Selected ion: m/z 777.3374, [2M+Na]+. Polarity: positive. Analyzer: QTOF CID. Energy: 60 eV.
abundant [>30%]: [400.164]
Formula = C22H23N3O3
Precursor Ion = C44H46N6NaO6+
Fragments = 400.164 C22H23N3NaO3+
